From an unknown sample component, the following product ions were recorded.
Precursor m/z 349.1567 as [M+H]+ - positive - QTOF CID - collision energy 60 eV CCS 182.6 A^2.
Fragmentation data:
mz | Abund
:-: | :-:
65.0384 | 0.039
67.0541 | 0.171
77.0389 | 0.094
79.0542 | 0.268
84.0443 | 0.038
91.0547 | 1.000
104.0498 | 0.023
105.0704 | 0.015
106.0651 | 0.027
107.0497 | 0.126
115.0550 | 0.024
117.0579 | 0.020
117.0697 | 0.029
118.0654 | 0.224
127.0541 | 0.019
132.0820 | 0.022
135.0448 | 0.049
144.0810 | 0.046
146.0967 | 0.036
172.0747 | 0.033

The [M+H]+ assignment implies a neutral mass of 349.1567 - 1.0073 = 348.1494 Da.
Of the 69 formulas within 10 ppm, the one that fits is C18H21FN2O4 (+2.6 ppm, RDBE 9).
How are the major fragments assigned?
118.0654 C8H8N+, loss of C10H14FNO4
107.0497 C7H7O+, loss of C11H15FN2O3
91.0547 C7H7+, loss of C11H15FN2O4; benzyl/tropylium
79.0542 C6H7+, loss of C12H15FN2O4
67.0541 C5H7+, loss of C13H15FN2O4
Substructure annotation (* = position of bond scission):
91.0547 *C(*)c1ccccc1
79.0542 *c1ccccc1
67.0541 *CC1(*)CCC1
Spectrum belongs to 2-{3-[1-(fluoromethyl)cyclobutaneamido]-2-oxopyrrolidin-1-yl}-2-phenylacetic acid (C18H21FN2O4); structure given as O=C(O)C(c1ccccc1)N1CCC(NC(=O)C2(CF)CCC2)C1=O.
